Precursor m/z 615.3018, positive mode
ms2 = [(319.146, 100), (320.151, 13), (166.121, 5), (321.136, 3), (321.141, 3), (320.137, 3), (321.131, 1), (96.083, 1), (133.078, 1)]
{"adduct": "[2M+Na]+", "formula": "C15H24N2O2S", "groups": "alcohol; urea; piperidine; thiophene", "smiles": "C1CN(C(=O)NCCc2ccsc2)CCC1(CC)CO", "name": "4-ethyl-4-(hydroxymethyl)-N-[2-(thiophen-3-yl)ethyl]piperidine-1-carboxamide", "instrument": "Bruker timsTOF Pro 2", "collision_energy": "60 eV", "ccs": "244.8"}
